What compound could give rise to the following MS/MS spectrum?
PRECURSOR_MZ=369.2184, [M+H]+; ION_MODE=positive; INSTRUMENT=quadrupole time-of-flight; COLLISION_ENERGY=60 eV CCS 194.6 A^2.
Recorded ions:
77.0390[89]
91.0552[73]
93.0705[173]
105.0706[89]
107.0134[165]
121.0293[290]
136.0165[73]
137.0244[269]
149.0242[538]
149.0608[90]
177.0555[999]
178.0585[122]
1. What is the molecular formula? C22H28N2O3
2. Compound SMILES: CC(C)N(C)Cc1ccccc1CNC(=O)c1ccc2c(c1)OCCCO2
